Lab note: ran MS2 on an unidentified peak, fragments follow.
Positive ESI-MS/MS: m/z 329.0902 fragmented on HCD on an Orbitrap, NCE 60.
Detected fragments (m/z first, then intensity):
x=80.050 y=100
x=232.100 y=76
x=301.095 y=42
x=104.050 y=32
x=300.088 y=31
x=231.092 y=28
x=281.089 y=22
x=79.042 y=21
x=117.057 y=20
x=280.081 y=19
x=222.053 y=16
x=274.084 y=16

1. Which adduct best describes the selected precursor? [M+H]+
2. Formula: C18H11F3N2O
3. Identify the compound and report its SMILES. c12ccc(C(F)(F)F)cc1nc(C=CC(=O)c1ccncc1)cc2
